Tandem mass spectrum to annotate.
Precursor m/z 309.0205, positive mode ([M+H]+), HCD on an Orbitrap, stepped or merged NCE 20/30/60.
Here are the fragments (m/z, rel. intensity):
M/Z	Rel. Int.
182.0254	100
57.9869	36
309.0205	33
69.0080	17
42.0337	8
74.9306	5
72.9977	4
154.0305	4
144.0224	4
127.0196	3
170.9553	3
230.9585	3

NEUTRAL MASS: 308.0135
PRECURSOR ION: C12H10ClN4O2S+
FRAGMENTS: 182.0254 C6H6N4OS+, 154.0305 C5H6N4S+
FORMULA: C12H9ClN4O2S
SMILES: Cc1nnc2sc(COc3ccccc3Cl)nn2c1=O
